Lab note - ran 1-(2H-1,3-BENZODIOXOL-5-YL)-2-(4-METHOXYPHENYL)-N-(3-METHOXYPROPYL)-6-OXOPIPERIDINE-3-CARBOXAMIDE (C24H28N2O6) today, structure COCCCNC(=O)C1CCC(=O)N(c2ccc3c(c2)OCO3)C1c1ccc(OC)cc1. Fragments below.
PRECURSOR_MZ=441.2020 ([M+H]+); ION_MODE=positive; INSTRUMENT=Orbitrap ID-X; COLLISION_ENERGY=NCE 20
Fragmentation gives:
strong (>30%): 304.154 [C17H22NO4+] 352.117 [C20H18NO5+] 215.070 [C13H11O3+]
medium (5-30%): 272.128 [C16H18NO3+] 326.138 [C19H20NO4+] 173.060 [C11H9O2+] 441.201 [C24H29N2O6+] 256.097 [C15H14NO3+]
